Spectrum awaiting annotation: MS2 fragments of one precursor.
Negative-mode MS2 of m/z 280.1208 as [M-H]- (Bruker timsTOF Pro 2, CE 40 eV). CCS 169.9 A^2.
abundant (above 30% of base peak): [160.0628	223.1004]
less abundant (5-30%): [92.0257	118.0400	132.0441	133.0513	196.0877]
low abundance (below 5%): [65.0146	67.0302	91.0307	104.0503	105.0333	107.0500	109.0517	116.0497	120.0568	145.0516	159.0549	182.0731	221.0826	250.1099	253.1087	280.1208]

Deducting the [M-H]- adduct from the precursor gives 280.1208 + 1.0073 = 281.1281 Da.
The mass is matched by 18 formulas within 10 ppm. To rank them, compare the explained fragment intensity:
C15H15N5O +1.5 ppm, 100%
C12H16FN5O2 -2.6 ppm, 97%
C13H20N3O2P -4.4 ppm, 90%
C15H15N5O is favoured by the fragmentation data (+1.5 ppm; RDBE 11).
Peak-by-peak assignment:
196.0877 C12H10N3-, loss of C3H4N2O
160.0628 C7H6N5-, loss of C8H8O
145.0516 C7H5N4-, loss of C8H9NO
107.0500 C7H7O-, loss of C8H7N5
105.0333 C7H5O-, loss of C8H9N5
92.0257 C4H2N3-, loss of C11H12N2O
67.0302 C3H3N2-, loss of C12H11N3O
The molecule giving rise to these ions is OCc1cccc(CNc2cncc(-n3cccn3)n2)c1 (C15H15N5O).
